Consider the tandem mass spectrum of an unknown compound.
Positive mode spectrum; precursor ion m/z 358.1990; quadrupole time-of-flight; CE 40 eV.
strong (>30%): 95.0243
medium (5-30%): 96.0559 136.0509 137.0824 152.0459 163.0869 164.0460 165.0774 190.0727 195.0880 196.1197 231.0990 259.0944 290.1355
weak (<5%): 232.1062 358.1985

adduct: [M+H]+
neutral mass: 357.1913
formula: C17H23N7O2
smiles: CNC(=O)C1Cn2c(C)nnc2CN1C(=O)c1ccnn1C1CCCC1
